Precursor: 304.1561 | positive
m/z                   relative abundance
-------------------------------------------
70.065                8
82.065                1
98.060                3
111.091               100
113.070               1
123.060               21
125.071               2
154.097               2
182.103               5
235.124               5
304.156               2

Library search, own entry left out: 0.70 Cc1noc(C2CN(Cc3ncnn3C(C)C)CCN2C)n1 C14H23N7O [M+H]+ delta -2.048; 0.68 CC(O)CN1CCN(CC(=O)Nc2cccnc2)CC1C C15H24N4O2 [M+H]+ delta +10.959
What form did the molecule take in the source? [M+H]+
Chemical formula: C15H18FN5O
What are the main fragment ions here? 182.103 C7H12N5O+, 123.060 C8H8F+, 111.091 C6H11N2+, 98.060 C5H8NO+, 70.065 C4H8N+
What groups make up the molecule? amide, benzene ring, aryl fluoride
Annotated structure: CC(NC(=O)C1CCNc2c1nnn2C)c1ccc(F)cc1
MS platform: Orbitrap ID-X
Collision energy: 15% (normalized)
